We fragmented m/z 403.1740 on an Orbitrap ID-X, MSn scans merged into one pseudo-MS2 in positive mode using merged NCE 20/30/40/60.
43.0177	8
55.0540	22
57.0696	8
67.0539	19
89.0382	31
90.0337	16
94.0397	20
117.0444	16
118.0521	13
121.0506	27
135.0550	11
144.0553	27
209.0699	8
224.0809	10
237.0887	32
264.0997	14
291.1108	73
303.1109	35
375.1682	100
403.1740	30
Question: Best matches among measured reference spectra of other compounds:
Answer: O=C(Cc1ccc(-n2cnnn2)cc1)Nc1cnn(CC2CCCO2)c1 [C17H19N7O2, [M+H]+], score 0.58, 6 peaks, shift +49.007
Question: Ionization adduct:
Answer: [M+H]+
Question: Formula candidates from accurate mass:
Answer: C19H18N10O (+0.5 ppm), C13H25F3N6O3S (+1.6 ppm), C14H27FN2O10 (+4.4 ppm), C20H26ClF3N2O (-4.6 ppm); 63 CHNOPSFCl formulas within 5 ppm
Question: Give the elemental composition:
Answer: C19H18N10O
Question: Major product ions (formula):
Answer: 135.0550 C7H7N2O+; 118.0521 C7H6N2+; 117.0444 C7H5N2+; 94.0397 C4H4N3+; 90.0337 C6H4N+; 67.0539 C5H7+; 55.0540 C4H7+; 43.0177 C2H3O+
Question: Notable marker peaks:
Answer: 57.0696 = butyl cation
Question: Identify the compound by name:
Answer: GCN2-IN-1
Question: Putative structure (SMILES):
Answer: c1nn(C2CCOCC2)cc1Nc1ncc2nnn(-c3ccc4cn[nH]c4c3)c2n1
